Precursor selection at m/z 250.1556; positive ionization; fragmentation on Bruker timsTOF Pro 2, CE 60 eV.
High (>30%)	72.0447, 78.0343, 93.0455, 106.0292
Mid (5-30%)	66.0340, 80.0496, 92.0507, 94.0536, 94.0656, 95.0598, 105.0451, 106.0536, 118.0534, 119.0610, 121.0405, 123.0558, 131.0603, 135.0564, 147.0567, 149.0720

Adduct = [M+H]+
Formula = C13H19N3O2
Smiles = CN(C)C(=O)c1ccc(NCC2CCCO2)nc1
